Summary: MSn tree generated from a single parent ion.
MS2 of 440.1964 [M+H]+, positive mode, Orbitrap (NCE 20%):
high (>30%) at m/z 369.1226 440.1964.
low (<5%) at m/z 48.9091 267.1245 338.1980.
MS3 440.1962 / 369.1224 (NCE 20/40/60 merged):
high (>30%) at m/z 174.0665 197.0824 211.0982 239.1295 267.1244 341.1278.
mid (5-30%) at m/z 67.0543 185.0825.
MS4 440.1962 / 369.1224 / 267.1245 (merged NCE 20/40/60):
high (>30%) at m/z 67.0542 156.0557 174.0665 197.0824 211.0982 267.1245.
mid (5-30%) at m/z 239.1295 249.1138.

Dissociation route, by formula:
C22H27ClN7O+, minus C4H9N gives C18H18ClN6O+, minus C3H3ClN2 gives C15H15N4O+
1. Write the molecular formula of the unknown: C22H26ClN7O
2. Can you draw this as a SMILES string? c1(N2CCCC(C(=O)N3CCCC3)C2)ccc2[nH]c(C3(n4cc(Cl)cn4)CC3)nc2n1
